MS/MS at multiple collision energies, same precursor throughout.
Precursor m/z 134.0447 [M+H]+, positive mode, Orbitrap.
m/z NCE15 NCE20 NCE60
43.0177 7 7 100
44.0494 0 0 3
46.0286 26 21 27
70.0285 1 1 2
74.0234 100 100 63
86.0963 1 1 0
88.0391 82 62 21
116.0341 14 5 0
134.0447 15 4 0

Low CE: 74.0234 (C2H4NO2+) most intense. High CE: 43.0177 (C2H3O+) most intense.
- Major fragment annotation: 116.0341 C4H6NO3+; 88.0391 C3H6NO2+; 74.0234 C2H4NO2+; 46.0286 CH4NO+; 43.0177 C2H3O+
- Molecular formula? C4H7NO4
- Biosynthesis-based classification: Amino acids and Peptides; Small peptides; Aminoacids
- Propose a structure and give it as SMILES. NC(CC(=O)O)C(=O)O
- Anyone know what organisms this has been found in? Caenorhabditis elegans, Homo sapiens, Escherichia coli, among others
